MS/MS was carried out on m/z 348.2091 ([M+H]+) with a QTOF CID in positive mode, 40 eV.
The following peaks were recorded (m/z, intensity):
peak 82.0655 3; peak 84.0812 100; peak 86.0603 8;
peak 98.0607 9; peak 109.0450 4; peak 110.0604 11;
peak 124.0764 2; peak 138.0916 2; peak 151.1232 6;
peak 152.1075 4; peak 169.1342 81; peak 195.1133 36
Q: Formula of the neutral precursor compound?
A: C19H26FN3O2
Q: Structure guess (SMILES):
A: c1ccc(CC(C)NC(=O)N2CCCC(N3CCCC3=O)C2)c(F)c1
